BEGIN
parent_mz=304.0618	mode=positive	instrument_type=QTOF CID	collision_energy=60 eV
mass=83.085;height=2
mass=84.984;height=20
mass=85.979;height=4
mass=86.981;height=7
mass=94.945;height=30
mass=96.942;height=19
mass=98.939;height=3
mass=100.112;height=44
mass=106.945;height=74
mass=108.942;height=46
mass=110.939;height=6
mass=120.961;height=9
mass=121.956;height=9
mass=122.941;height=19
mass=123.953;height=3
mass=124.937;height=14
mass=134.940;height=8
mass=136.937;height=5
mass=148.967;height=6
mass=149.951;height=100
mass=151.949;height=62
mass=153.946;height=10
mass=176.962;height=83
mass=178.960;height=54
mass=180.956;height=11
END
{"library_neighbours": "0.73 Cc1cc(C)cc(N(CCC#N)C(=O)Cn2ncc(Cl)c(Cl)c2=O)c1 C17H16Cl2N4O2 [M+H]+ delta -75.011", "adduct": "[M+H]+", "candidate_formulas": "C11H6F5N5 (+0.6 ppm), C12H15Cl2N3O2 (+1.3 ppm), C8H8ClF2N9 (-4.6 ppm), C7H15ClFN5O3S (-7.6 ppm); 57 CHNOPSFCl formulas within 10 ppm", "formula": "C12H15Cl2N3O2", "rdbe": "6", "smiles": "Clc1c(Cl)cnn(CC(=O)N2CCCCCC2)c1=O"}
